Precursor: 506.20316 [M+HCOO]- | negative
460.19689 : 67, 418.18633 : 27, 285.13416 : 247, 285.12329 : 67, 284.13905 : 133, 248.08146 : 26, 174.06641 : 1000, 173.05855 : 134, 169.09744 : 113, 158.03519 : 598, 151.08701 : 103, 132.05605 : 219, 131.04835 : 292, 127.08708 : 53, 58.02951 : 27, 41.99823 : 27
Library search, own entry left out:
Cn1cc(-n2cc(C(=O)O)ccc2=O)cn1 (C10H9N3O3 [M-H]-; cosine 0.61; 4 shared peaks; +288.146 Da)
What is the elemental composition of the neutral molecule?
C25H27N5O4
Top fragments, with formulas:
174.06641 C9H8N3O-; 158.03519 C8H4N3O-; 131.04835 C7H5N3-
Which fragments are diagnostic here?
41.99823 = cyanate
What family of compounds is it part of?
Azoles / Oxadiazoles
Identify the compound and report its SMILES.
CC(=O)Nc1ccc(CC(=O)N2CCCC(c3nc(-c4ccc(NC(C)=O)cc4)no3)C2)cc1
Name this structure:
N-[4-(5-{1-[2-(4-ACETAMIDOPHENYL)ACETYL]PIPERIDIN-3-YL}-1,2,4-OXADIAZOL-3-YL)PHENYL]ACETAMIDE
Instrument:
Orbitrap ID-X, MSn scans merged into one pseudo-MS2
Energy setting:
merged NCE 15/20/40/60
